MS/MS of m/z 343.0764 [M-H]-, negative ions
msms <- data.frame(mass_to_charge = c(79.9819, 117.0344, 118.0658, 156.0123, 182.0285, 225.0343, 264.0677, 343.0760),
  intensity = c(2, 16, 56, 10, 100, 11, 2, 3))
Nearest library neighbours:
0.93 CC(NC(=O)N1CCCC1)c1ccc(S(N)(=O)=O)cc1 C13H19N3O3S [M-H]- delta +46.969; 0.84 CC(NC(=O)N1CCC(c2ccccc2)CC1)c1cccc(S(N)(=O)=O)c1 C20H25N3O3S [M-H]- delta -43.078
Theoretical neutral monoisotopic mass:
344.0831
Formula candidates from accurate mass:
C13H19ClF2O6 (-0.4 ppm), C17H16N2O4S (+1.7 ppm), C20H13ClN4 (+2.3 ppm), C11H19Cl2F5N2 (-2.5 ppm), C14H20ClF3O2S (+3.5 ppm); 99 CHNOPSFCl formulas within 10 ppm
What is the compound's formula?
C17H16N2O4S
Annotation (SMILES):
CC(NC(=O)c1cc2ccccc2o1)c1ccc(S(N)(=O)=O)cc1
Which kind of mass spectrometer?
Bruker timsTOF Pro 2
Collision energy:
40 eV
CCS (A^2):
195.0
